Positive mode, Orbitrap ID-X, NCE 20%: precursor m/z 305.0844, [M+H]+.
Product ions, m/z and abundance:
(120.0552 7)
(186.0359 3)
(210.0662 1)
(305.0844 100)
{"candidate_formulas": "C14H10F2N4O2 (-0.2 ppm), C11H19F3O2S2 (-2.4 ppm), C10H19Cl2FN2O3 (+4.8 ppm); 31 CHNOPSFCl formulas within 5 ppm", "formula": "C14H10F2N4O2", "groups": "amide, benzene ring, imidazole", "smiles": "O=C(Nc1cccc(OC(F)F)c1)c1ccc2nccn2n1"}
